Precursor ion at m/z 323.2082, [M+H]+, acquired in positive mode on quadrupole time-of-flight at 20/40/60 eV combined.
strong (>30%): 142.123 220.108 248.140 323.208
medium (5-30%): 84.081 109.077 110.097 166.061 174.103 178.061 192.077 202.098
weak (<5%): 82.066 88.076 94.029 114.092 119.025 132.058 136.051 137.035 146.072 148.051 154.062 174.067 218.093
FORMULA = C16H26N4O3
SMILES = c1(C(=O)OCC)cnc(NC2CCCN(CCOC)C2)nc1C
